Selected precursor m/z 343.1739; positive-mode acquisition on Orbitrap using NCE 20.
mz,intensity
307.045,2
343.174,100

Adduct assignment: [M+Na]+
What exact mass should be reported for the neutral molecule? 320.1848
Neutral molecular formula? C16H24N4O3
